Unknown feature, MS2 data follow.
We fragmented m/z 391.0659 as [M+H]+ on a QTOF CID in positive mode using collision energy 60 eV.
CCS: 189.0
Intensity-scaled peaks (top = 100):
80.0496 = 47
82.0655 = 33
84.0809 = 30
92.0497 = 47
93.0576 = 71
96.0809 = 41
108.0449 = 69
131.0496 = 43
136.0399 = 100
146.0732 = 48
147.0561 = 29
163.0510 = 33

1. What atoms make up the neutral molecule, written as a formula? C18H19BrN2O3
2. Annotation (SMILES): O=C(O)c1cccnc1CN1CCC(Oc2cccc(Br)c2)CC1
